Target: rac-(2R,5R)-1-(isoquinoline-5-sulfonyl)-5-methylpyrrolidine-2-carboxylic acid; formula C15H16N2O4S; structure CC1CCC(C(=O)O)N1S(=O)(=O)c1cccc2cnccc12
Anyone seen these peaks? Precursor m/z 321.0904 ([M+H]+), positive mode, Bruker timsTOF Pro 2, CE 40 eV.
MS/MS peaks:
m/z       int       Annotation
-----------------------------
82.0661   12        C5H8N+
103.0548  3
117.0581  3
118.0651  4
128.0500  2         C9H6N+
128.0713  11        C6H10NO2+
129.0581  100       C9H7N+
130.0653  50        C9H8N+
145.0531  15
146.0606  77
194.0281  8         C9H8NO2S+
209.0387  5         C9H9N2O2S+
321.0918  2         C15H17N2O4S+
Ion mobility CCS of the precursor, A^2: 170.2
